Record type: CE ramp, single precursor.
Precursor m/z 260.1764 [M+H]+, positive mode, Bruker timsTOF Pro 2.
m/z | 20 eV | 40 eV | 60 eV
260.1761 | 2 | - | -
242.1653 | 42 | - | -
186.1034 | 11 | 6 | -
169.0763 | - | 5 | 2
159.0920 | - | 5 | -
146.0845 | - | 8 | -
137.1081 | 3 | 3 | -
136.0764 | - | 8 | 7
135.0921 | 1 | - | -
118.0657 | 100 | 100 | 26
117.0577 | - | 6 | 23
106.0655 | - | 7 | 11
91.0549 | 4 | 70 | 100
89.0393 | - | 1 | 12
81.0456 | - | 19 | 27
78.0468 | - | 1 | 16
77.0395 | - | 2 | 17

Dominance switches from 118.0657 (C8H8N+) to 91.0549 (C7H7+) across the collision energy range.
1. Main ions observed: 242.1653 C15H20N3+; 186.1034 C11H12N3+; 118.0657 C8H8N+; 117.0577 C8H7N+; 106.0655 C7H8N+; 91.0549 C7H7+; 89.0393 C7H5+; 81.0456 C4H5N2+
2. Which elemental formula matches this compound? C15H21N3O
3. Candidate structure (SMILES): CC(C)Cn1cc(CNc2cccc(CO)c2)cn1
